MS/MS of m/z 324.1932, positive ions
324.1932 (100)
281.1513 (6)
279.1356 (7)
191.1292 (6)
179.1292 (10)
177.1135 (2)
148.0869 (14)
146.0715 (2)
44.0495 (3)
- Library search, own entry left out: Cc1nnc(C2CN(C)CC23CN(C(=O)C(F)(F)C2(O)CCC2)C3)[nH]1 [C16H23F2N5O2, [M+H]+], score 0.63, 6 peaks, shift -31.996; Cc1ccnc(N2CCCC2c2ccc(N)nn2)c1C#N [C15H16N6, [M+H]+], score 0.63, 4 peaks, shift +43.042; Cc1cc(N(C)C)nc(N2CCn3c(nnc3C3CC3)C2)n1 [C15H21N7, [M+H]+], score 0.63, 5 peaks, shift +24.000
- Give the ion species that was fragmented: [M+H]+
- Write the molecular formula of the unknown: C17H21N7
- Which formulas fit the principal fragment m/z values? 281.1513 C15H17N6+; 279.1356 C15H15N6+; 191.1292 C10H15N4+; 179.1292 C9H15N4+; 148.0869 C8H10N3+
- Inferred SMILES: Cc1nc(C2CN(C)CC23CN(c2ccc(C#N)c(C)n2)C3)n[nH]1
- Instrument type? Orbitrap ID-X
- CE: 20% (normalized)
